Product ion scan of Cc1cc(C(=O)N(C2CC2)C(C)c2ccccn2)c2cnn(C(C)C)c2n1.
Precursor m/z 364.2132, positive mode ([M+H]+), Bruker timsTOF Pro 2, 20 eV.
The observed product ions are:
106.066 56
174.104 2
202.098 40
217.109 3
242.129 2
259.156 23
307.156 13
322.166 3
364.214 100
Collision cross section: 194.6
